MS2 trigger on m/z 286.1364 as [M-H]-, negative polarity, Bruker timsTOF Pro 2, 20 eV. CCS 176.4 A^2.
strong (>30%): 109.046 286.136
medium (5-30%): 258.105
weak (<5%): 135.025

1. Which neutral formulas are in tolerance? C8H20ClF2N7 (0.0 ppm), C16H18FN3O (+1.0 ppm), C18H22ClN (-1.4 ppm), C16H21N3S (-6.8 ppm), C12H24ClF2NO2 (-9.4 ppm); 17 CHNOPSFCl formulas within 10 ppm
2. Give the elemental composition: C16H18FN3O
3. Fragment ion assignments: 258.105 C14H13FN3O-; 135.025 C8H4FO-; 109.046 C7H6F-
4. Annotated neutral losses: C2H4 (ethylene) to 258.105
5. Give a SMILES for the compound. Cn1nc(C2CCC2)cc1NC(=O)Cc1cccc(F)c1
